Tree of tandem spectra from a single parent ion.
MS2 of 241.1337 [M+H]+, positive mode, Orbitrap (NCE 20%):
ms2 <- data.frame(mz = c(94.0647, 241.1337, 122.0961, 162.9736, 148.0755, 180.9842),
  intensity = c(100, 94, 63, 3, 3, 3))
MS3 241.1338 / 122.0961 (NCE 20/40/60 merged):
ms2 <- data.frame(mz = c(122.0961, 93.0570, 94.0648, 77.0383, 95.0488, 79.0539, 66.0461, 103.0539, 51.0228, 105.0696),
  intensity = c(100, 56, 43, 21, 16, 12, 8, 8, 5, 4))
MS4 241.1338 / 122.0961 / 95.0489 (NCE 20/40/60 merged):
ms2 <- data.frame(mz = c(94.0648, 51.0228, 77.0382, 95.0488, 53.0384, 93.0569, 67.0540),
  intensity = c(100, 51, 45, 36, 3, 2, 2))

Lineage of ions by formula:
C15H17N2O+, minus C7H5NO gives C8H12N+
FORMULA: C15H16N2O
SMILES: CCc1ccc(NC(=O)Nc2ccccc2)cc1
NAME: INH14
